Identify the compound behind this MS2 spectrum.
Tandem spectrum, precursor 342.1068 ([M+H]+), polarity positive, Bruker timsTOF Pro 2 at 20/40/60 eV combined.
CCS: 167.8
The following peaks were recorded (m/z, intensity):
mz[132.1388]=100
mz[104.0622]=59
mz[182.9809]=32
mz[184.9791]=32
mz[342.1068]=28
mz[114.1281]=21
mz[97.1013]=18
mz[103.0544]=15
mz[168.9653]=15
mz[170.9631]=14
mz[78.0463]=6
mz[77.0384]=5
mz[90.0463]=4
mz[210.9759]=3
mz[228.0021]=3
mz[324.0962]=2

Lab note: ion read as [M+H]+, so M = 342.1068 - 1.0073 = 341.0995 Da.
The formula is C16H24BrNO2 (+1.4 ppm, RDBE 5).
Which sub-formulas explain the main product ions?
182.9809 C8H8Br+, loss of C8H17NO2
132.1388 C7H18NO+, loss of C9H7BrO
114.1281 C7H16N+, loss of C9H9BrO2
104.0622 C8H8+, loss of C8H17BrNO2
97.1013 C7H13+, loss of C9H12BrNO2
Putative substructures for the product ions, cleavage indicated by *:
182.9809 *CCc1ccccc1Br
132.1388 *NC(CO)CC(C)(C)C
114.1281 *CC(CC(C)(C)C)N*
104.0622 *CCc1ccccc1*
The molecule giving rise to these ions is CC(C)(C)CC(CO)NC(=O)CCc1ccccc1Br (C16H24BrNO2).
